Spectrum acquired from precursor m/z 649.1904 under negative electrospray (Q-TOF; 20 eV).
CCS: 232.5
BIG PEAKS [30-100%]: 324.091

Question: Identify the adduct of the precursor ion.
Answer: [2M-H]-
Question: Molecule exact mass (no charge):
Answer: 325.0984
Question: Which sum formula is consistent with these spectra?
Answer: C15H19NO5S
Question: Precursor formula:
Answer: C30H37N2O10S2-
Question: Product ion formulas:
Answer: 324.091 C15H18NO5S-
